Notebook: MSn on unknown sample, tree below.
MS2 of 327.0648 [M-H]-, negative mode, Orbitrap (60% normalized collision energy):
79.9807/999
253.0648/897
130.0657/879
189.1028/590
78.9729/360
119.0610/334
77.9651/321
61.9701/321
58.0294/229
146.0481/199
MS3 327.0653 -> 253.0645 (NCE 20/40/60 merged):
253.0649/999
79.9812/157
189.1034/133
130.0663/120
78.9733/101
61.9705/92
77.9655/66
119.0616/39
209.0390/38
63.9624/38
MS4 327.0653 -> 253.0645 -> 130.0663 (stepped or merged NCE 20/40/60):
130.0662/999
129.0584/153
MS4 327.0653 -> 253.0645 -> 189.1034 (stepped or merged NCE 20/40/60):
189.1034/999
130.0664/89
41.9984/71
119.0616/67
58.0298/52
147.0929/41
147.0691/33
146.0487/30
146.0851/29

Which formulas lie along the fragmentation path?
C13H15N2O6S- -(C2H2O3)-> C11H13N2O3S- -(C2H5NO3S)-> C9H8N-
Formula: C13H16N2O6S
Smiles: CC(=O)N1CCCc2cc(S(=O)(=O)NOCC(=O)O)ccc21
